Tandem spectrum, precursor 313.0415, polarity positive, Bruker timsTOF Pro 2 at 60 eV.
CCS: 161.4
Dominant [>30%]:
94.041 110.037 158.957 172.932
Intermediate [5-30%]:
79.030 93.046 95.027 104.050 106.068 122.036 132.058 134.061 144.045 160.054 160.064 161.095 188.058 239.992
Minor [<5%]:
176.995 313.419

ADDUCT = [M+H]+
PRECURSOR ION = C10H14BrN6O+
FORMULA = C10H13BrN6O
RDBE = 7
GROUPS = amide; aniline nitrogen; pyrazole; aryl bromide
SMILES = CN(C)C(=O)c1cn[nH]c1NCc1[nH]ncc1Br
